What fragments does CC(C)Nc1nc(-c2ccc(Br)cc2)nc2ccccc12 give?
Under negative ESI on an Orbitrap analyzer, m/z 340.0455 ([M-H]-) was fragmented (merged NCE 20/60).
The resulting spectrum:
BEGIN PEAKS
1) 340.0453/100%
2) 78.9182/95%
3) 297.9978/10%
4) 117.0452/6%
5) 295.9820/3%
6) 142.0404/2%
END PEAKS
